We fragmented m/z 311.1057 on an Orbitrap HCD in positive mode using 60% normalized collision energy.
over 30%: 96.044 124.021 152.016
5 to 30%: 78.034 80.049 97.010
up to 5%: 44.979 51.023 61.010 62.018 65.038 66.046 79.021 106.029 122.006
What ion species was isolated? [M+H]+. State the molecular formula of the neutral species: C14H18N2O4S. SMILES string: COC(=O)C1CC(OC)CN1C(=O)c1cccnc1SC.
